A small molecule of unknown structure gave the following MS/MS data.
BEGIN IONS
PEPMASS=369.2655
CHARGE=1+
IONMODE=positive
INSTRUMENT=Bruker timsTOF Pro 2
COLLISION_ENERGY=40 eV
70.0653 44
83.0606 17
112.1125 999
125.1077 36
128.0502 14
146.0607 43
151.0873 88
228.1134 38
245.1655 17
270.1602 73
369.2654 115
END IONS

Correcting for [M+H]+, the parent compound comes out at 369.2655 - 1.0073 = 368.2582 Da.
How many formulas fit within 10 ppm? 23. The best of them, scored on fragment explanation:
C14H34ClFN8 +0.9 ppm, 94%
C22H32N4O +1.7 ppm, 100%
C17H32F4N4 +5.2 ppm, 89%
Most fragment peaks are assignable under C22H32N4O, so it is kept (+1.7 ppm, RDBE 9).
Going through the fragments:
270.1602 C16H20N3O+, loss of C6H13N
151.0873 C8H11N2O+, loss of C14H22N2
146.0607 C9H8NO+, loss of C13H25N3
112.1125 C7H14N+, loss of C15H19N3O
70.0653 C4H8N+, loss of C18H25N3O
What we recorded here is 1-methyl-N-{3-[2-(4-methylpiperidin-1-yl)ethyl]phenyl}-3-(propan-2-yl)-1H-pyrazole-5-carboxamide, with formula C22H32N4O and SMILES C1CC(C)CCN1CCc1cccc(NC(=O)c2cc(C(C)C)nn2C)c1.
